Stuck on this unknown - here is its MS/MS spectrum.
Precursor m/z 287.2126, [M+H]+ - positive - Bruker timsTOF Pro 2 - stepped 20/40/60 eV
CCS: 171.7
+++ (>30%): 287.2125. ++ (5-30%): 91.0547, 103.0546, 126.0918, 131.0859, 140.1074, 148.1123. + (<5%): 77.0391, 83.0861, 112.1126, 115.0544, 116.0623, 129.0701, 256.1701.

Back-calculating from [M+H]+, 287.2126 - 1.0073 yields a neutral mass of 286.2053 Da.
Even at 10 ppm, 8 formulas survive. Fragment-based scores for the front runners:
C15H27FN2O2 -1.2 ppm, 30%
C18H26N2O +2.8 ppm, 100%
C11H23FN8 +8.2 ppm, 35%
Assigned: C18H26N2O; ppm error +2.8; rings + double bonds 7.
Main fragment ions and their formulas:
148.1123 C10H14N+, loss of C8H13NO
140.1074 C8H14NO+, loss of C10H13N
131.0859 C10H11+, loss of C8H16N2O
126.0918 C7H12NO+, loss of C11H15N
116.0623 C9H8+, loss of C9H19N2O
103.0546 C8H7+, loss of C10H20N2O
91.0547 C7H7+, loss of C11H20N2O
Fragment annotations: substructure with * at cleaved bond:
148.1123 *NCC1(c2ccccc2)CC1
140.1074 *C(=O)C1CCN(C)C1CC
131.0859 *CC1(c2ccccc2)CC1
116.0623 *C1(c2ccccc2)CC1
Best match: CCC1C(C(=O)NCC2(c3ccccc3)CC2)CCN1C [C18H26N2O]
